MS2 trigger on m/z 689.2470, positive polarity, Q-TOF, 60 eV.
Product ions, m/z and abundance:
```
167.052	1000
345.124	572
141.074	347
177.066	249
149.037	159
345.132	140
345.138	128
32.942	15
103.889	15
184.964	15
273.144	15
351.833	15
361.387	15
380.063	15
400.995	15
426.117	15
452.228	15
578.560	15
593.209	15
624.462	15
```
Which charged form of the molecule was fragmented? [2M+H]+. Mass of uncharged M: 344.1195. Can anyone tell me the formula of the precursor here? C36H41N4O6S2+. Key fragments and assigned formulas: 177.066 C9H9N2O2+; 167.052 C9H11OS+; 141.074 C8H13S+. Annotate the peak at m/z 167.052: C9H11OS+. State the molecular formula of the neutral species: C18H20N2O3S. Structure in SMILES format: CCCc1cc(C(=O)Nc2ccc3c(c2)NC(=O)C(C)O3)sc1C.
